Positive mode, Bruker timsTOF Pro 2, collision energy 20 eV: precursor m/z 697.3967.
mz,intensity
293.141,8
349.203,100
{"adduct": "[2M+H]+", "formula": "C21H24N4O", "smiles": "CC(C)(C)n1cnc(C(=O)NCC(c2ccccc2)c2ccccc2)n1"}
